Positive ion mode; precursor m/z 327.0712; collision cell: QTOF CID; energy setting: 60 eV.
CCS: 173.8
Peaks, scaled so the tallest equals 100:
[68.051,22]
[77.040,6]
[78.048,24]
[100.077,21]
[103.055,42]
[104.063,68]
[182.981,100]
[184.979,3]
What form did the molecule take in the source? [M+H]+
How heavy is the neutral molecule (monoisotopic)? 326.0630
Parent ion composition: C14H20BrN2O2+
Major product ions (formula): 182.981 C8H8Br+, 104.063 C8H8+, 103.055 C8H7+, 100.077 C5H10NO+, 78.048 C6H6+, 77.040 C6H5+, 68.051 C4H6N+
m/z 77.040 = C6H5+
What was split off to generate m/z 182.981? C6H12N2O2
Anything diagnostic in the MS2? 77.040 = phenyl
Provide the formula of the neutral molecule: C14H19BrN2O2
Total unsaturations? 6
Which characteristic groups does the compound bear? amide, methoxy, secondary amine, benzene ring, pyrrolidine, aryl bromide
What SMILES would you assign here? COC1CNC(C(=O)NCc2ccc(Br)cc2C)C1
